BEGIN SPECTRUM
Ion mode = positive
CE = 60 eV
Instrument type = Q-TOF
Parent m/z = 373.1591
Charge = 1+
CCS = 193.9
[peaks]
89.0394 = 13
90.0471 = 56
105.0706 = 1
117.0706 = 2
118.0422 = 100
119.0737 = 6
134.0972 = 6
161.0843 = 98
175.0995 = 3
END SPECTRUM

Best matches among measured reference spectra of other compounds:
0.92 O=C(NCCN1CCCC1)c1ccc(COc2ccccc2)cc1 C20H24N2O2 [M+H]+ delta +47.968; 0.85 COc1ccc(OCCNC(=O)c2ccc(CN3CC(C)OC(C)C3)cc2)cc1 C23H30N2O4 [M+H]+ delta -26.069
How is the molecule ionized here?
[M+H]+
Write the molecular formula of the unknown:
C20H24N2O3S
Fragment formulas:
161.0843 C10H11NO+, 134.0972 C9H12N+, 118.0422 C8H6O+, 90.0471 C7H6+, 89.0394 C7H5+
Report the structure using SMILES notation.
CN1CCN(C(=O)c2ccc(CS(C)(=O)=O)cc2)C(c2ccccc2)C1
